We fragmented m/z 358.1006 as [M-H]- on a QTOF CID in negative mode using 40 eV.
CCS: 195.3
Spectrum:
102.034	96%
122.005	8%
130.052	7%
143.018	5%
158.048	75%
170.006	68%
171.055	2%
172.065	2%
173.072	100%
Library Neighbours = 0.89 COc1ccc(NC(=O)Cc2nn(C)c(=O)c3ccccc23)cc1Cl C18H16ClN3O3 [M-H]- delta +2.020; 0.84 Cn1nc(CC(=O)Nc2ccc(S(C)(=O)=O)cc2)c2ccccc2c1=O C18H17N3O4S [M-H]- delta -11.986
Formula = C18H15F2N3O3
Fragments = 173.072 C10H9N2O-; 170.006 C7H2F2NO2-; 158.048 C9H6N2O-; 122.005 C6HFNO-
Smiles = COc1c(F)cc(NC(=O)Cc2nn(C)c(=O)c3ccccc23)cc1F
Name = N-(3,5-difluoro-4-methoxyphenyl)-2-(3-methyl-4-oxo-3,4-dihydrophthalazin-1-yl)acetamide
